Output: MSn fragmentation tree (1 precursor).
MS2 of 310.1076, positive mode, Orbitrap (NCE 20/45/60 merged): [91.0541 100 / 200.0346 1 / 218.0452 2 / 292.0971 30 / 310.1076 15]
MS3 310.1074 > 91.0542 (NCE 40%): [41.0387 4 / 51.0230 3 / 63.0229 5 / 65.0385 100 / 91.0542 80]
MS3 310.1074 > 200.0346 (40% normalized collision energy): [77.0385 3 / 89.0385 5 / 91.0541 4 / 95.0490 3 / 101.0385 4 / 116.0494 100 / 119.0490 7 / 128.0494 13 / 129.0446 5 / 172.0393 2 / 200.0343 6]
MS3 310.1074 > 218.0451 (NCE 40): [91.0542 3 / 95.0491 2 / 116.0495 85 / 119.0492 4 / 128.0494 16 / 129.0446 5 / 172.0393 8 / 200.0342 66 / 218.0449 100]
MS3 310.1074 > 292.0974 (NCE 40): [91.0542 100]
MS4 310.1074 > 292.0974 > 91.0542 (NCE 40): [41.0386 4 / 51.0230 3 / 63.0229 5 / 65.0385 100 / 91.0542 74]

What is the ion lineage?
C18H16NO4+ -(C11H9NO4)-> C7H7+
C18H16NO4+ -(C7H10O)-> C11H6NO3+
C18H16NO4+ -(C7H8)-> C11H8NO4+
C18H16NO4+ -(H2O)-> C18H14NO3+ -(C11H7NO3)-> C7H7+
- Selected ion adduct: [M+H]+
- What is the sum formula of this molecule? C18H15NO4
- To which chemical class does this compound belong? Phenylpropanoids and polyketides / Coumarins and derivatives
- Output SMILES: CN(Cc1ccccc1)c1ccc2cc(C(=O)O)c(=O)oc2c1
- Any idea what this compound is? 7ACC2
